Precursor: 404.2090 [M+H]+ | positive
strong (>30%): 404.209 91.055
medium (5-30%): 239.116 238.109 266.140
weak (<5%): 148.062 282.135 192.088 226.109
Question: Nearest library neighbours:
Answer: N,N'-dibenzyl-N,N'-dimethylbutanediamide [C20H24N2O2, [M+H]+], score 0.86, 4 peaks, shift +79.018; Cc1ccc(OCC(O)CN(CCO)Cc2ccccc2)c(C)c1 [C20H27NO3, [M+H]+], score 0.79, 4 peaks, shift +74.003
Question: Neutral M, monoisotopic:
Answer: 403.2008
Question: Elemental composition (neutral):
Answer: C23H25N5O2
Question: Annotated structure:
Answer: Cc1ccc(C)c(OCC(O)Cn2cnc3c(NCc4ccccc4)ncnc32)c1
Question: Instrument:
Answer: Bruker timsTOF Pro 2
Question: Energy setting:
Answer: 20/40/60 eV combined
Question: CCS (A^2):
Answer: 192.4
